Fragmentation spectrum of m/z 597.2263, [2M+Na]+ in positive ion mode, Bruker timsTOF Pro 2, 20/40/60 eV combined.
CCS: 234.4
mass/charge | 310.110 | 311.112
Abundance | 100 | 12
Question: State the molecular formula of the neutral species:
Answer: C13H21NO4S
Question: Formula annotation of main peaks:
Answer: 310.110 C13H21NNaO4S+
